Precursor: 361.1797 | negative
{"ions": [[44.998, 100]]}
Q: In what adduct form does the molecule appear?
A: [M+HCOO]-
Q: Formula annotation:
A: C15H28N2O3S
Q: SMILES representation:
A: CS(=O)(=O)N1CCC(CNC(=O)CCC2CCCC2)CC1
Q: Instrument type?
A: Orbitrap ID-X
Q: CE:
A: NCE 20%
